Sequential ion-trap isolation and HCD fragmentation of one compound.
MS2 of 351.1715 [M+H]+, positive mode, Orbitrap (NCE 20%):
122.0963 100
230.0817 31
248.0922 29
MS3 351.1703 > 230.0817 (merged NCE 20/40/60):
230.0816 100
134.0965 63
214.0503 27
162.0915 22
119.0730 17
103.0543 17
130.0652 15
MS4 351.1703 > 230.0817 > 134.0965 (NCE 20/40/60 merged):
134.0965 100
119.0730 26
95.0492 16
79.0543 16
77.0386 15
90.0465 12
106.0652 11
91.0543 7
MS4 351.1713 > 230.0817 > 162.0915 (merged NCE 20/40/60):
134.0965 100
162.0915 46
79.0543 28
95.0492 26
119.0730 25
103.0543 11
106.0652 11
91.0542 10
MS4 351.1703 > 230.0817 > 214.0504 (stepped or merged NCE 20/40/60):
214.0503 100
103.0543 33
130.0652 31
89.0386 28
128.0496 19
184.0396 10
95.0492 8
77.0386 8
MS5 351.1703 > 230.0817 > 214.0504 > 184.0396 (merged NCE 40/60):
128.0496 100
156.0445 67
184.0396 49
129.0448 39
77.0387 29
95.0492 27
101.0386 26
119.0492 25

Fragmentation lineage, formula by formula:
C21H23N2O3+ -(C8H11N)-> C13H12NO3+ -(C3O2)-> C10H12NO+
C21H23N2O3+ -(C8H11N)-> C13H12NO3+ -(CH4)-> C12H8NO3+ -(CH2O)-> C11H6NO2+
1. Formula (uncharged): C21H22N2O3
2. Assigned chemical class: Benzenoids > Benzene and substituted derivatives > Anilides
3. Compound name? Paquinimod
4. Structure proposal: CCc1cccc2c1c(O)c(C(=O)N(CC)c1ccccc1)c(=O)n2C
